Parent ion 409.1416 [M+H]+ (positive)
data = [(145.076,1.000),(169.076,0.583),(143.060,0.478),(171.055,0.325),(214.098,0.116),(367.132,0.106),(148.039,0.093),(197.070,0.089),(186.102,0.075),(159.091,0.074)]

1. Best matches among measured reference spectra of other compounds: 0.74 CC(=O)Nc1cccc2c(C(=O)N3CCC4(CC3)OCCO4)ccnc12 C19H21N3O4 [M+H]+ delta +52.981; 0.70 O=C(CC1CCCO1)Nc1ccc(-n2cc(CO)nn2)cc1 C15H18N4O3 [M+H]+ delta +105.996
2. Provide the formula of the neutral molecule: C22H21ClN4O2
3. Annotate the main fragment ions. 367.132 C20H20ClN4O+, 214.098 C12H12N3O+, 197.070 C12H9N2O+, 186.102 C11H12N3+, 171.055 C10H7N2O+, 169.076 C11H9N2+, 145.076 C9H9N2+, 143.060 C9H7N2+
4. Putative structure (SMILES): CC(=O)Nc1cccc2c(C(=O)N3CCN(c4ccccc4Cl)CC3)ccnc12
5. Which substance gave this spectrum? N-{4-[4-(2-CHLOROPHENYL)PIPERAZINE-1-CARBONYL]QUINOLIN-8-YL}ACETAMIDE
6. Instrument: Orbitrap ID-X
7. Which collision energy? 60% (normalized)
